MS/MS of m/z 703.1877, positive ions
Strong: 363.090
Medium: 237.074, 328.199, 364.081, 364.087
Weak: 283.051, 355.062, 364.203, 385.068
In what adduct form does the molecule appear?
[2M+Na]+
Assigned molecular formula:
C17H16N4O2S
MS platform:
Bruker timsTOF Pro 2
Collision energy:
40 eV
CCS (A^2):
279.8
